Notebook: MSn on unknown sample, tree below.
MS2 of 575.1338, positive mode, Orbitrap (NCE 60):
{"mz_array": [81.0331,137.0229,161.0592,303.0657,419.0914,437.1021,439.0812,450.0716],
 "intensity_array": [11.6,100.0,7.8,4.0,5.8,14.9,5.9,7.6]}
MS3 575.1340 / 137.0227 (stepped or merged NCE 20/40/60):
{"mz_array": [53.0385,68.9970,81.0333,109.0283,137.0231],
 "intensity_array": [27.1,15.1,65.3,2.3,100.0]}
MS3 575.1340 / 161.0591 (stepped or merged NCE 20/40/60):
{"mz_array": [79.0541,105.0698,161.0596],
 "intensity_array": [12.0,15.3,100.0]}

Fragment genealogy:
C34H23O9+, minus C27H18O6 gives C7H5O3+
C34H23O9+, minus C24H14O7 gives C10H9O2+
Adduct	[M+H-H2O]+
Formula	C34H24O10
Class	Phenylpropanoids and polyketides > 2-arylbenzofuran flavonoids
Name	Mulberrofuran q
Smiles	CC12CC(c3ccc(O)cc3O1)C13OC1(c1ccc(O)cc1O)Oc1cc(-c4cc5ccc(O)cc5o4)cc(O)c1C3C2=O
Reported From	Morus alba, Morus mongolica
